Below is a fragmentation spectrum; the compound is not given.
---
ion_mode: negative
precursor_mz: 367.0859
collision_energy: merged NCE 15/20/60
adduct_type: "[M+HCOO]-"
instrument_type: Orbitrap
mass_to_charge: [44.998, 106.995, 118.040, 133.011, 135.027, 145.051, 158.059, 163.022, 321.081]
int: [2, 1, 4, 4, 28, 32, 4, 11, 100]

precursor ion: C18H15N4O3S-
formula: C17H14N4OS
smiles: c1coc(C(CNc2ncnc3ncccc23)c2ccsc2)c1
